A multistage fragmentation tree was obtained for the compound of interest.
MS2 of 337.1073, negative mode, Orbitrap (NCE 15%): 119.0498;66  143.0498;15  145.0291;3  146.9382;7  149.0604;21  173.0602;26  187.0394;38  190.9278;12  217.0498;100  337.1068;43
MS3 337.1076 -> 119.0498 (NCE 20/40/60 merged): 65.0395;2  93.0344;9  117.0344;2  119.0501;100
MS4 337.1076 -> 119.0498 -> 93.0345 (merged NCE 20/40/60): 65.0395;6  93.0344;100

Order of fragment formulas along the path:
C20H17O5- -(C12H10O4)-> C8H7O- -(C2H2)-> C6H5O-
Adduct	[M-H]-
Formula	C20H18O5
Smiles	COc1cc(C=CC(=O)CC(=O)C=Cc2ccc(O)cc2)ccc1O
Name	Demethoxycurcumin
Reported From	Curcuma longa, Etlingera elatior, Curcuma xanthorrhiza, Curcuma mangga and others
